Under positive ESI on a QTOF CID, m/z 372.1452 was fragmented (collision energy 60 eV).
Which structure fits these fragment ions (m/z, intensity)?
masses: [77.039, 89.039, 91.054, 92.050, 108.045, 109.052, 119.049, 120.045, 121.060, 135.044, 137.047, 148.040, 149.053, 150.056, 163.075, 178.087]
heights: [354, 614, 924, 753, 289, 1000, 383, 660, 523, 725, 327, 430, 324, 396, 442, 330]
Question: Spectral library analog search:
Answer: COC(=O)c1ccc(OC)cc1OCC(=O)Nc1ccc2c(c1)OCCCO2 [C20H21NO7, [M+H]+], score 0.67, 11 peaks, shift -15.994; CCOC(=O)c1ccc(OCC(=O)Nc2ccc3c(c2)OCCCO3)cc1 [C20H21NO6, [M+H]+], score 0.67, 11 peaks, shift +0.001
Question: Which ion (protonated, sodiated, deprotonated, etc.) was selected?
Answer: [M+H]+
Question: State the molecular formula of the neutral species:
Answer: C20H21NO6
Question: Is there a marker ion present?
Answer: 91.054 = benzyl/tropylium, 77.039 = phenyl
Question: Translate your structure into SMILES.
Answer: COC(=O)Cc1ccc(OCC(=O)Nc2ccc3c(c2)OCCCO3)cc1
